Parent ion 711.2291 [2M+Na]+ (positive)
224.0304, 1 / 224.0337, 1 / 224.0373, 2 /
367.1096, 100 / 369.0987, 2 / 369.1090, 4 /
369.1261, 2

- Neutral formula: C18H20N2O3S
- Unsaturation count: 10
- Tentative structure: COc1ccc(C)cc1S(=O)(=O)NCCc1c[nH]c2ccccc12
- Instrument: Bruker timsTOF Pro 2
- Energy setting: 60 eV
- Collision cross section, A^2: 250.9
